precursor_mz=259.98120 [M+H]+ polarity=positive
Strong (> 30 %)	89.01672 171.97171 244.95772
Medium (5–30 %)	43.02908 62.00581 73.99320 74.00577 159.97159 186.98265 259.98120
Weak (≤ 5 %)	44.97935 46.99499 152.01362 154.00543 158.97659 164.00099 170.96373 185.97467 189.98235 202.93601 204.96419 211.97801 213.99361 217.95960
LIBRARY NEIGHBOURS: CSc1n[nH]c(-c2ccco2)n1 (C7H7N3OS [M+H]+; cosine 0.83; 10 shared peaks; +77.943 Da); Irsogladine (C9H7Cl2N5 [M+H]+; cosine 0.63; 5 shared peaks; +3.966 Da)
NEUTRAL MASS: 258.9738
CANDIDATE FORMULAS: C6H10ClNO4S2 (-0.2 ppm), C6HF4NO6 (-0.3 ppm), C9H7Cl2N3S (+0.6 ppm), C5H8ClFN3O2PS (-3.2 ppm); 14 CHNOPSFCl formulas within 5 ppm
FORMULA: C9H7Cl2N3S
SMILES: CSc1n[nH]c(-c2ccc(Cl)cc2Cl)n1
INSTRUMENT: Orbitrap ID-X
COLLISION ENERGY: 45% (normalized)
